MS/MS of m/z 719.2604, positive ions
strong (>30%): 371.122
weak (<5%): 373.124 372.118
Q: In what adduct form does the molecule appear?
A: [2M+Na]+
Q: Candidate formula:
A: C17H21ClN4O2
Q: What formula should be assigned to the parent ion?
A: C34H42Cl2N8NaO4+
Q: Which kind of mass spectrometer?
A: Bruker timsTOF Pro 2
Q: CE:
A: 20 eV
Q: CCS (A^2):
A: 243.8
